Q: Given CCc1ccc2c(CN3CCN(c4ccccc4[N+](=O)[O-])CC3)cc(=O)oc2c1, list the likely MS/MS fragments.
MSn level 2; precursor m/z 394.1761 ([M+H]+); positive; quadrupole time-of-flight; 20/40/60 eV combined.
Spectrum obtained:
mz_array = np.array([91.0554, 92.0501, 119.0614, 128.0630, 131.0613, 132.0674, 133.0740, 143.0859, 145.0770, 159.0814, 161.0672, 172.0875, 173.0939, 174.1010, 175.0758, 187.0756, 188.0824, 230.1183, 258.1133, 394.1774])
intensity_array = np.array([4, 4, 22, 8, 10, 8, 7, 6, 7, 26, 4, 11, 7, 5, 7, 4, 4, 7, 7, 100])
Collision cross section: 198.1
